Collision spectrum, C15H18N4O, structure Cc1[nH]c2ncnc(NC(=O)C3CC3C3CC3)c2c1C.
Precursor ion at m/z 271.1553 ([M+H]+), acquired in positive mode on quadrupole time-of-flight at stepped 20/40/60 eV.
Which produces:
163.0984:100 C8H11N4+
271.1560:84 C15H19N4O+
146.0720:36 C8H8N3+
189.0778:9 C9H9N4O+
119.0608:9
164.0962:7
81.0705:6 C6H9+
CCS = 166.4
